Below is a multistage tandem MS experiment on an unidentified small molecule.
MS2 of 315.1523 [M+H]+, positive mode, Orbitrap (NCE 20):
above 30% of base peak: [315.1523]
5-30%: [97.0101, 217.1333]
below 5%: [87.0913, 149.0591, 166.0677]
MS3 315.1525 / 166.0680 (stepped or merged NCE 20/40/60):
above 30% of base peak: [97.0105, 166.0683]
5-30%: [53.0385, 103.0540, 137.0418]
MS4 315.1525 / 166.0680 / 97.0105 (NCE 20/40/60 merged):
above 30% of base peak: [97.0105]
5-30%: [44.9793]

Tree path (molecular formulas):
C18H23N2OS+, minus C9H11NO gives C9H12NS+, minus C4H7N gives C5H5S+
FORMULA: C18H22N2OS
SMILES: c1(C)cccc(CC(=O)NC2CCN(Cc3ccsc3)C2)c1
